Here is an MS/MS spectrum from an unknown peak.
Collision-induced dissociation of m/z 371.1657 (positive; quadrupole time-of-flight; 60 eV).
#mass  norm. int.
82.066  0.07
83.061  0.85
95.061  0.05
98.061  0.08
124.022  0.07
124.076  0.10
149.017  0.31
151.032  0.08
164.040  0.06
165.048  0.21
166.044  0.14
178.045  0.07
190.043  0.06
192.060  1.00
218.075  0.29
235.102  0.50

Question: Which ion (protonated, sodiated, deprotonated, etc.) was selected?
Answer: [M+H]+
Question: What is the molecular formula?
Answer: C18H22N6OS
Question: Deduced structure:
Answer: Cc1cnn(CCC(=O)N2CCN(c3ncnc4sc(C)cc34)CC2)c1
